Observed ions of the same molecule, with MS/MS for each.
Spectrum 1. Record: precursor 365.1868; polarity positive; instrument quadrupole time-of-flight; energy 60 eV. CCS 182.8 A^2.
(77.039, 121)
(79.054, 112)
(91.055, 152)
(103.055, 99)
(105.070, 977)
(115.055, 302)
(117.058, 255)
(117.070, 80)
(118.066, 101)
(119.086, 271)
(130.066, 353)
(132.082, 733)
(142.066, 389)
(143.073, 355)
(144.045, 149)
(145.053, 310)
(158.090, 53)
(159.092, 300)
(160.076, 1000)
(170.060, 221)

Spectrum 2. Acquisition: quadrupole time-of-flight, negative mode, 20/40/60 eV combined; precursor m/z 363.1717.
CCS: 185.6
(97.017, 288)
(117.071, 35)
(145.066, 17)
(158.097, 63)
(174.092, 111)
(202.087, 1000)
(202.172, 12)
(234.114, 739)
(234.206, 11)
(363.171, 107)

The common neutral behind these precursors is 364.1795 from 365.1868 as [M+H]+, 364.1790 from 363.1717 as [M-H]-.
1. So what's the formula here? C22H24N2O3
2. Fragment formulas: from the [M+H]+ precursor, 160.076 C10H10NO+, 143.073 C10H9N+, 142.066 C10H8N+, 132.082 C9H10N+, 105.070 C8H9+
3. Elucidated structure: COC(=O)C(Cc1c[nH]c2ccccc12)NC(=O)CCc1ccc(C)cc1
